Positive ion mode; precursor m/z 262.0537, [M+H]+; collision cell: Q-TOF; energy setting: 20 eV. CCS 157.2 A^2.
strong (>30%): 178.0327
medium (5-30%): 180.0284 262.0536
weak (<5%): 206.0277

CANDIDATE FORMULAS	C13H11NO3S (+1.8 ppm), C11H13F2NS2 (+2.6 ppm), C10H12FNO4S (-2.6 ppm), C7H12N5O2PS (+5.7 ppm), C10H9F2NO5 (+5.9 ppm); 29 CHNOPSFCl formulas within 10 ppm
FORMULA	C13H11NO3S
PRECURSOR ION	C13H12NO3S+
FRAGMENTS	178.0327 C9H8NOS+
SMILES	O=C(Cc1csc(-c2ccc(C)o2)n1)OCC#C
NAME	prop-2-yn-1-yl 2-[2-(5-methylfuran-2-yl)-1,3-thiazol-4-yl]acetate
